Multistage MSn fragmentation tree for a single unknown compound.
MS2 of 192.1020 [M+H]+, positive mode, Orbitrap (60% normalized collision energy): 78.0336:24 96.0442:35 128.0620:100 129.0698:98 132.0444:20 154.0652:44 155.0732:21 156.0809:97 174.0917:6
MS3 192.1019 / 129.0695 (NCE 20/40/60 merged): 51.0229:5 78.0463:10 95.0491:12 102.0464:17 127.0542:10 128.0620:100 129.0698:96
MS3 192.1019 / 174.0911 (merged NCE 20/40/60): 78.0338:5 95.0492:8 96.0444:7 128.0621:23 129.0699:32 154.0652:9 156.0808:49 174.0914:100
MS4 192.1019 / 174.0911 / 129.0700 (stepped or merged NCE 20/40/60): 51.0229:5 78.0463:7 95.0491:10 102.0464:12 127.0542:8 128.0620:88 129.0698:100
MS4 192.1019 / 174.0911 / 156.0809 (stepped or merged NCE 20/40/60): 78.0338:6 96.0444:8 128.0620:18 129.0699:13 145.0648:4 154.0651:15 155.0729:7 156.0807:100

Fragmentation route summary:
C11H14NO2+, minus CH5NO2 gives C10H9+
C11H14NO2+, minus H2O gives C11H12NO+, minus CH3NO gives C10H9+
C11H14NO2+, minus H2O gives C11H12NO+, minus H2O gives C11H10N+
formula: C11H13NO2
smiles: O=C(O)c1ccccc1N1CCCC1
